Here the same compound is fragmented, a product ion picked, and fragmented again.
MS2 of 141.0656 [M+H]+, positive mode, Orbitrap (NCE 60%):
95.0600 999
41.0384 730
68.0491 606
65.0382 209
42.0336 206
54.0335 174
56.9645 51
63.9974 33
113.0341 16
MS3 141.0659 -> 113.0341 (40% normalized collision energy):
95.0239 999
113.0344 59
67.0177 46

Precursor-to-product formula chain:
C6H9N2O2+ -(C2H4)-> C4H5N2O2+
FORMULA: C6H8N2O2
SMILES: Cc1cnn(CC(=O)O)c1
